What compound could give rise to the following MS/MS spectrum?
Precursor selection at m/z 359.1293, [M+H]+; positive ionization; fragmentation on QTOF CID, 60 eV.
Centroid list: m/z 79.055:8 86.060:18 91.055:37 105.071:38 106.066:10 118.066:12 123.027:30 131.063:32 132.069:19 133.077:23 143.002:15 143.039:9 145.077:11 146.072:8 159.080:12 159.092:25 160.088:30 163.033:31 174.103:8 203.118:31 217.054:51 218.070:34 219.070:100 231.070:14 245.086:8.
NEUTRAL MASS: 358.1212
PRECURSOR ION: C16H19N6O2S+
FRAGMENTS: 219.070 C10H11N4S+; 217.054 C10H9N4S+; 160.088 C9H10N3+; 91.055 C7H7+; 86.060 C4H8NO+
FORMULA: C16H18N6O2S
RDBE: 11
GROUPS: aniline nitrogen, thioether, benzene ring, morpholine
SMILES: S(Cc1ncon1)c1nnc(N2CCOCC2)n1-c1ccc(C)cc1
